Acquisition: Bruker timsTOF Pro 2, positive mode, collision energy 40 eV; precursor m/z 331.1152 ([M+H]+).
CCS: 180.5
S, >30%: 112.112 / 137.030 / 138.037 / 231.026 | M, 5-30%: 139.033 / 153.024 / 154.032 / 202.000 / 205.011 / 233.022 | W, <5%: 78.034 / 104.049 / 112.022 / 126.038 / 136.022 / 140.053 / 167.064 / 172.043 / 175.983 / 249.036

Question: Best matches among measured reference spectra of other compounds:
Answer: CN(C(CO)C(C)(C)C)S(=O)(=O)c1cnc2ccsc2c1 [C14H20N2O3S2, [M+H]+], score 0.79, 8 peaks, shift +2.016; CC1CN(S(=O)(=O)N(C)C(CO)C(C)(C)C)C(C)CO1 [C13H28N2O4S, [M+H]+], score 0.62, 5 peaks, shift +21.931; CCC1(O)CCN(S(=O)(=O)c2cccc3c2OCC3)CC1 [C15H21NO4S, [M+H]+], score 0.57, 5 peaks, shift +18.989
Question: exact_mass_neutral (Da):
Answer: 330.1072
Question: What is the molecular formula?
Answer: C14H22N2O3S2
Question: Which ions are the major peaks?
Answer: 231.026 C8H11N2O2S2+; 138.037 C7H8NS+; 137.030 C7H7NS+
Question: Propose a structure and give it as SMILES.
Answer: CN(C1CCCCC1)S(=O)(=O)c1ccc(SCCO)nc1
